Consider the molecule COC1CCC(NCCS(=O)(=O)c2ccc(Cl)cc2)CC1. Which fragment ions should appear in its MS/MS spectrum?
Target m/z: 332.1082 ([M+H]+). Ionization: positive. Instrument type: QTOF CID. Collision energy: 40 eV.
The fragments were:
m/z = 258.035; 220.020; 202.994; 174.962; 124.113; 111.000; 81.071; 79.055
RelativeIntensity = 12; 57; 11; 46; 6; 18; 100; 32
assignment = C11H13ClNO2S+; C8H11ClNO2S+; C8H8ClO2S+; C6H4ClO2S+; C8H14N+; C6H4Cl+; C6H9+; C6H7+
Ion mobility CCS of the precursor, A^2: 176.9
